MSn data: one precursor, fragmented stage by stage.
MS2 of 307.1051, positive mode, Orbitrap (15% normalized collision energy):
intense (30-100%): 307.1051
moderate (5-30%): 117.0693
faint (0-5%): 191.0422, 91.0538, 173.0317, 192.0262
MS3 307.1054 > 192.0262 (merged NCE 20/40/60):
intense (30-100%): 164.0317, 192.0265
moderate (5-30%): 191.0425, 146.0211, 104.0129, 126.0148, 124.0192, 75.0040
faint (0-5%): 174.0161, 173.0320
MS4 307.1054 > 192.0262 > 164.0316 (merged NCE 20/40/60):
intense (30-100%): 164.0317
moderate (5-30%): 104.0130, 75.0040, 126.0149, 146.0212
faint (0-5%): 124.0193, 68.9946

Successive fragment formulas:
C16H14F3N2O+ -(C6H10FN)-> C10H4F2NO+ -(CO)-> C9H4F2N+
Anyone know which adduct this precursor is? [M+H]+. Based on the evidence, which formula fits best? C16H13F3N2O. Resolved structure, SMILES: c1nc(C2=NC(Cc3ccccc3)CO2)ccc1C(F)(F)F.
